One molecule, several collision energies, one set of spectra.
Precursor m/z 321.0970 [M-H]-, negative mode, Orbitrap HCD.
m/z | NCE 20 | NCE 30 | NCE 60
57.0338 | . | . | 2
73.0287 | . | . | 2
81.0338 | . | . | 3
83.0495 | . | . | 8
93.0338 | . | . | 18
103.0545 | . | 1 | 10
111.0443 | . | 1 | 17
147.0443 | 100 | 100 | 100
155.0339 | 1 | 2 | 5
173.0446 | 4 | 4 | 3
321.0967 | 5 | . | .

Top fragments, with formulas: 147.0443 C9H7O2-; 111.0443 C6H7O2-; 93.0338 C6H5O-. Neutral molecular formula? C16H18O7. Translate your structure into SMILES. O=C(C=Cc1ccccc1)OC1CC(O)(C(=O)O)CC(O)C1O. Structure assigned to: 5-O-Cinnamoylquinic acid.
